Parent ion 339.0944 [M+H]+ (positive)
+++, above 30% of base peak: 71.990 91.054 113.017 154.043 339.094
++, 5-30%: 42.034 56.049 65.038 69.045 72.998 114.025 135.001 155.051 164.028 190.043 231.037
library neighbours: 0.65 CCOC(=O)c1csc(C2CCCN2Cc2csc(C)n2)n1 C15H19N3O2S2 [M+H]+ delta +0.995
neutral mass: 338.0871
formula: C14H18N4O2S2
smiles: O=S(=O)(Cc1ccccc1)N1CC(N(C)c2nc(C)ns2)C1
instrument: Orbitrap ID-X, MSn scans merged into one pseudo-MS2
collision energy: merged NCE 20/40/45/60
